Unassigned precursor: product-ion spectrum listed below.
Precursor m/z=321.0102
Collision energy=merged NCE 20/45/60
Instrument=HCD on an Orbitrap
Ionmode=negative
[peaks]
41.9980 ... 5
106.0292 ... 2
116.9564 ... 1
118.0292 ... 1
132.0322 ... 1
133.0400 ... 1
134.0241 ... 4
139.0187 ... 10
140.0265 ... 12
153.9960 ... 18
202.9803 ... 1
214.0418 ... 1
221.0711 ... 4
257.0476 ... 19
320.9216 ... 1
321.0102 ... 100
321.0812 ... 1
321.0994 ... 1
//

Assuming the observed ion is [M-H]-, M is 321.0102 + 1.0073 = 322.0175 Da.
55 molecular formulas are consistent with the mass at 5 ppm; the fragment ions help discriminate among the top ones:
C13H11N2O4PS -0.7 ppm, 95%
C12H7FN4O4S +0.8 ppm, 93%
C14H11ClN2O3S -1.3 ppm, 100%
C8H12ClN6O2PS +1.9 ppm, 99%
Top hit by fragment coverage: C14H11ClN2O3S [-1.3 ppm, RDBE 10]
Going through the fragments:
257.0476 C14H10ClN2O-, loss of sulfur dioxide (O2S)
221.0711 C14H9N2O-, loss of ClHO2S
153.9960 C6H4NO2S-, loss of C8H6ClNO
140.0265 C7H7ClN-, loss of C7H3NO3S
41.9980 CNO-, loss of C13H10ClNO2S; cyanate
This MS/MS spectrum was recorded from O=C1Nc2ccccc2S(=O)(=O)N1c1ccc(C)c(Cl)c1, which has the formula C14H11ClN2O3S.
